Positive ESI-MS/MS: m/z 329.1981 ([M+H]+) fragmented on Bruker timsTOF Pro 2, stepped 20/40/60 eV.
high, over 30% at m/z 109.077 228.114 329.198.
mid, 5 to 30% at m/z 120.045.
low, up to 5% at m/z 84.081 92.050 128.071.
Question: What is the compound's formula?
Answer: C18H24N4O2
Question: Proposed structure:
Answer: c1(CNc2ccc(C(=O)N3CCC(O)CC3)cc2)cnn(C)c1C
